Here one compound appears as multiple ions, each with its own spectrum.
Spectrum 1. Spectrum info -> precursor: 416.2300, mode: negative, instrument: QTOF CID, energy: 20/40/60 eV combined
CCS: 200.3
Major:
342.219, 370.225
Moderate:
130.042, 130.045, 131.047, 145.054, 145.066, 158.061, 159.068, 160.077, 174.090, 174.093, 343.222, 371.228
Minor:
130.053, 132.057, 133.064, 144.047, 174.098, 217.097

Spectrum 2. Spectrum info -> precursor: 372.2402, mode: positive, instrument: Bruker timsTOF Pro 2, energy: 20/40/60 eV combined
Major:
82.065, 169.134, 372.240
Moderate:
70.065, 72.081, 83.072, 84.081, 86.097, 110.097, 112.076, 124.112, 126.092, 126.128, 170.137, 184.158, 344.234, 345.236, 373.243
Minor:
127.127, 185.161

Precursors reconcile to 371.2318 from 416.2300 as [M+HCOO]-; 371.2329 from 372.2402 as [M+H]+.
Provide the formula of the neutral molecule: C20H29N5O2
Give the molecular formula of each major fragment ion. from the [M+H]+ precursor, 169.134 C9H17N2O+; 126.128 C8H16N+; 126.092 C7H12NO+; 110.097 C7H12N+; 82.065 C5H8N+
Any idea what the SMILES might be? COc1ccc(C)c(-c2cn(CC(=O)NC3CCN(C(C)C)CC3)nn2)c1
